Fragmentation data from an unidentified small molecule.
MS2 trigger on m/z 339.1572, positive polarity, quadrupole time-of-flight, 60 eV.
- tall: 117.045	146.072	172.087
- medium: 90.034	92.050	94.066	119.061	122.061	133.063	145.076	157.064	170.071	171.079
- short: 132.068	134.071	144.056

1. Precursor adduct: [M+H]+
2. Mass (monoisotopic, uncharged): 338.1491
3. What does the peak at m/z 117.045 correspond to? C7H5N2+
4. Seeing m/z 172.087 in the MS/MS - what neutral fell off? C7H9N3O2
5. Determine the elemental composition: C17H18N6O2
6. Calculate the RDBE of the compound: 12
7. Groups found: lactam; aniline nitrogen; nitrile; pyridine
8. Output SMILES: O=C1CC(c2nc(C)no2)CN1C1CN(c2nccc(C)c2C#N)C1
9. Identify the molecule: 4-methyl-2-{3-[4-(3-methyl-1,2,4-oxadiazol-5-yl)-2-oxopyrrolidin-1-yl]azetidin-1-yl}pyridine-3-carbonitrile
